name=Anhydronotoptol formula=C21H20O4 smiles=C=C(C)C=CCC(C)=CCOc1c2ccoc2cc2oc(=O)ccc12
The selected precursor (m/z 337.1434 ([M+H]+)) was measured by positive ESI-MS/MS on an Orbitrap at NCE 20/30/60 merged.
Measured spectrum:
Product m/z	Height	annotation
337.144	8	C21H21O4+
203.070	8
203.034	100	C11H7O4+
187.112	29
163.039	8
159.044	10	C10H7O2+
147.044	35
135.117	4	C10H15+
131.049	12
121.064	6
109.101	24	C8H13+
107.085	9	C8H11+
93.069	12	C7H9+
91.054	13	C7H7+
79.054	5	C6H7+
67.054	10	C5H7+
